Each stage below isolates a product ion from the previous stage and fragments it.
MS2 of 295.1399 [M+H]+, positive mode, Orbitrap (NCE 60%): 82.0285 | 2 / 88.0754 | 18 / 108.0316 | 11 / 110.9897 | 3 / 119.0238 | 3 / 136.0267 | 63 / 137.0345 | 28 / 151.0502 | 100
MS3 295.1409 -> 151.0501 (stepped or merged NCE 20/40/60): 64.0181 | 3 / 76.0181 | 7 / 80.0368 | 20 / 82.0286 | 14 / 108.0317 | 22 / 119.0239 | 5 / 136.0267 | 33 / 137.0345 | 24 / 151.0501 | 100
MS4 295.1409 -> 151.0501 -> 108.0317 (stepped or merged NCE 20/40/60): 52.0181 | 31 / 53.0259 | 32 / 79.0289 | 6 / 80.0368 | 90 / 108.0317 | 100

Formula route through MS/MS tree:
C13H19N4O4+ -(C6H12N2O2)-> C7H7N2O2+ -(C2H3O)-> C5H4N2O+
{"formula": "C13H18N4O4", "smiles": "COc1ccc(NC(=O)NCC(=O)N2CCOCC2)cn1"}
